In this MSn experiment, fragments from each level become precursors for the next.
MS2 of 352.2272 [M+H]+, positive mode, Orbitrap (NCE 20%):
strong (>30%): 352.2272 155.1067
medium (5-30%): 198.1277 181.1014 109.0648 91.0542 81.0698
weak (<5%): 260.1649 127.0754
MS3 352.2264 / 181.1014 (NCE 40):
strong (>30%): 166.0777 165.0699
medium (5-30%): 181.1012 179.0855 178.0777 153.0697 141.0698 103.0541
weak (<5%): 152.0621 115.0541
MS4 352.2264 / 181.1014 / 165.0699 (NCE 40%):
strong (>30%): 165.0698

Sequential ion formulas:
C23H30NO2+, minus C9H17NO2 gives C14H13+, minus CH4 gives C13H9+
Formula: C23H29NO2
Smiles: c1cccc(CN(Cc2ccccc2)C2CCC(C(=O)OCC)CC2)c1
